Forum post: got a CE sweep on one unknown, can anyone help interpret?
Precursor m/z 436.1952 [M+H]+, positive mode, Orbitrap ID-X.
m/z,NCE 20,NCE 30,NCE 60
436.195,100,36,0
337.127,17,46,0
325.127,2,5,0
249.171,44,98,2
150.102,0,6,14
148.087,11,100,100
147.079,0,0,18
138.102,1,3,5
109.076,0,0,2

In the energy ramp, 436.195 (C21H25F3N5O2+) starts as the base peak and 148.087 (C8H10N3+) ends as it.
{"formula": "C21H24F3N5O2", "smiles": "c1cc(NC(=O)N2CCc3nc(CNC(=O)C4CCC4)n(C)c3C2)ccc1C(F)(F)F"}
